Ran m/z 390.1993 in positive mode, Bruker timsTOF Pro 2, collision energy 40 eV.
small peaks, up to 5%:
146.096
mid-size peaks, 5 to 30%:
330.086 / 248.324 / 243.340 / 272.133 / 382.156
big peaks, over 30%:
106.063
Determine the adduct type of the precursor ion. [M+NH4]+
Formula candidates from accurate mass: C21H22F2N2O2 (+1.5 ppm), C16H22F6N2O (+4.9 ppm), C14H25N6O4P (-5.4 ppm), C10H26FN8O2PS (+9.0 ppm); 81 CHNOPSFCl formulas within 10 ppm
Provide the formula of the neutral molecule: C21H22F2N2O2
Write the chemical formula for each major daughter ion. 106.063 C7H8N+
For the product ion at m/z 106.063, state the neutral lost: C14H18F2N2O2
Which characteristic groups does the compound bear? amide; benzene ring; aryl fluoride
Which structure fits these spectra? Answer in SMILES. C1(C(=O)NCc2ccc(NC(C)=O)cc2)(c2cc(F)cc(F)c2)CCCC1
